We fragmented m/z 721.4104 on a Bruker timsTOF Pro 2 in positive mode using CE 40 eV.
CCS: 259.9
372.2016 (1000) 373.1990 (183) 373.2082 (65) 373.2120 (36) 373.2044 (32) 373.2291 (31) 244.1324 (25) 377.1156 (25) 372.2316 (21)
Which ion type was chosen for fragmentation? [2M+Na]+. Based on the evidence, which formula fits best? C17H27N5O3. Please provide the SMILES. c1(N2CCC(NC(=O)NCC3(OC)CCC3)CC2)nccn(C)c1=O.
